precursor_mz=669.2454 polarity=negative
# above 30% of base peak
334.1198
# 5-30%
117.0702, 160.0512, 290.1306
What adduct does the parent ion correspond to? [2M-H]-
Neutral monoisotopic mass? 335.1270
What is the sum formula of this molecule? C19H17N3O3
Parent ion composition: C38H33N6O6-
Identify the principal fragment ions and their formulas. 334.1198 C19H16N3O3-; 290.1306 C18H16N3O-; 160.0512 C8H6N3O-; 117.0702 C9H9-
Structure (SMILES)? O=C(O)C1CN(C(=O)c2cnn3ccccc23)CC1c1ccccc1
Instrument: Bruker timsTOF Pro 2
Which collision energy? 40 eV
Collision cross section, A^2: 251.0
